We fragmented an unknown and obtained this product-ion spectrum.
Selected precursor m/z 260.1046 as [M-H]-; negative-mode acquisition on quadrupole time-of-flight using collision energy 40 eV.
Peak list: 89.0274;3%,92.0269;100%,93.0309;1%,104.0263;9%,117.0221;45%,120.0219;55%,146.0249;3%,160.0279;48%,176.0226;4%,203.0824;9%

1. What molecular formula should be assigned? C13H15N3O3
2. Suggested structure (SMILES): CCCOc1ccc(C(=O)Nc2nonc2C)cc1
